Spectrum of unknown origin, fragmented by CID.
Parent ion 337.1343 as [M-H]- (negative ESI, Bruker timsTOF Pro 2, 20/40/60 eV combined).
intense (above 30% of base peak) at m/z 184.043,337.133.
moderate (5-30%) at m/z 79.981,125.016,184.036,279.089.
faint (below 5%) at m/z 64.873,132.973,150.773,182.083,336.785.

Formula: C15H22N4O3S
Groups: alcohol; sulfonamide; benzene ring
Smiles: CCC(O)Cn1cc(CNS(=O)(=O)c2ccc(C)cc2C)nn1
